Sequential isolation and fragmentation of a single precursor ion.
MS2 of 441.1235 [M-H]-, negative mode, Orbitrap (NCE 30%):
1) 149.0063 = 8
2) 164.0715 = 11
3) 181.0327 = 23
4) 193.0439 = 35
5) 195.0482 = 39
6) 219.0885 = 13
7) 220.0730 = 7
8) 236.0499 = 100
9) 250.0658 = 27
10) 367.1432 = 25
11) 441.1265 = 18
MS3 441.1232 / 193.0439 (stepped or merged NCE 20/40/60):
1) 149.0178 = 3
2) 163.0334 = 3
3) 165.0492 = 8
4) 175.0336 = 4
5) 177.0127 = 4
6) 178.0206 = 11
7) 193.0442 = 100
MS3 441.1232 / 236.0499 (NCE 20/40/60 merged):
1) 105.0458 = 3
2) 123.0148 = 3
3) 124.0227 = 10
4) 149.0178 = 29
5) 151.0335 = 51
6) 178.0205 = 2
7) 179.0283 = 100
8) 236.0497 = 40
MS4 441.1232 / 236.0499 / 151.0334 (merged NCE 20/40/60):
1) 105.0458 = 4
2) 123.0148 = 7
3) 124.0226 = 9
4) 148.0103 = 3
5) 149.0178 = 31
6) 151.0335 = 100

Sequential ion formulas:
C21H21N4O5S-, minus C11H11NO3 gives C10H10N3O2S-
- Formula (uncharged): C21H22N4O5S
- Molecular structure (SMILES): CCOC(=O)c1ccc(NC(=O)CSc2c(C)cnc3c2c(=O)n(C)c(=O)n3C)cc1
